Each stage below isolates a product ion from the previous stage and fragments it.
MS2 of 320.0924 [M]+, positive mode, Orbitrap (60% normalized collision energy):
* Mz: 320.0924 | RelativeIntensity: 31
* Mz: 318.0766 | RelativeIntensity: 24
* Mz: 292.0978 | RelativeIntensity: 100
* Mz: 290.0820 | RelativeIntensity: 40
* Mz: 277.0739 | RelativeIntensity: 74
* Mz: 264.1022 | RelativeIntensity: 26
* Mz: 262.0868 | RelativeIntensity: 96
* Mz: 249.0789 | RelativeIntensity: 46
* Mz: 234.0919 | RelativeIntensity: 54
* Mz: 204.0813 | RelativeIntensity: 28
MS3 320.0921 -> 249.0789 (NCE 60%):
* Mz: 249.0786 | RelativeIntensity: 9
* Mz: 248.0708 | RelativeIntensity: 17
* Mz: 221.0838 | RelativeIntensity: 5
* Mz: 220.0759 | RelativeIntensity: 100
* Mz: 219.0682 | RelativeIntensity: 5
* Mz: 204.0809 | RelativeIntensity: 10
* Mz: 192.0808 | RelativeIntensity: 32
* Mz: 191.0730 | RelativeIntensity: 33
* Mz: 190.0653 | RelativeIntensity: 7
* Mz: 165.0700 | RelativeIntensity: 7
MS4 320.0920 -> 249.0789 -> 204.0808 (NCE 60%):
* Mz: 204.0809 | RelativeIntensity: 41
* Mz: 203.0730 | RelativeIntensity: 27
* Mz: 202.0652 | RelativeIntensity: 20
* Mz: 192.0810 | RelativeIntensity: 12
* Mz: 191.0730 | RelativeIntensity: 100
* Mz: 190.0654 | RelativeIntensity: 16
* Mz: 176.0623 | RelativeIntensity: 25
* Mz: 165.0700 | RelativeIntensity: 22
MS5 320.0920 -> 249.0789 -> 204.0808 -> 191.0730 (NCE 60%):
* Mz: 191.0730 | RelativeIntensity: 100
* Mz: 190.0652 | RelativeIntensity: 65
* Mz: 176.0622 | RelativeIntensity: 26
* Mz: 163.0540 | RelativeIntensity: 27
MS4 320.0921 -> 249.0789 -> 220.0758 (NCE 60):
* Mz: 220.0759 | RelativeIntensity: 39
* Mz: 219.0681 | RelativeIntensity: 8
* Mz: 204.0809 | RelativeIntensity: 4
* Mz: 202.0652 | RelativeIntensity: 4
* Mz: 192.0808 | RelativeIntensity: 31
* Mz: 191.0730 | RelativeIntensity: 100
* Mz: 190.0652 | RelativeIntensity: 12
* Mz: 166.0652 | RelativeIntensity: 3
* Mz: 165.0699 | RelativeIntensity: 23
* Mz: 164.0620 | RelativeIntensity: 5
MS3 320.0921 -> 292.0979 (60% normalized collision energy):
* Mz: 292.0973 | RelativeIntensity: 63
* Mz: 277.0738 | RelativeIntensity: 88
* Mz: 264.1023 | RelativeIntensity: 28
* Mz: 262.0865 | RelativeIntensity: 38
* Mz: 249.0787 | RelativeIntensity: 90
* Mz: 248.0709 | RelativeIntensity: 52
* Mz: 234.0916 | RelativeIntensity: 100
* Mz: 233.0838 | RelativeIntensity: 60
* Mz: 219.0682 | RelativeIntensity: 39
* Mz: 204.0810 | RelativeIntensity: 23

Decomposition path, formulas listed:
C19H14NO4+ -(C3H3O2)-> C16H11NO2+ -(CHO2)-> C15H10N+ -(CH)-> C14H9N+
C19H14NO4+ -(C3H3O2)-> C16H11NO2+ -(CHO)-> C15H10NO+
C19H14NO4+ -(CO)-> C18H14NO3+
FORMULA	C19H14NO4+
NP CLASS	Alkaloids / Tyrosine alkaloids / Protoberberine alkaloids
SMILES	c1c2c(cc3c1OCO3)-c1cc3ccc4c(c3c[n+]1CC2)OCO4
NAME	Coptisine
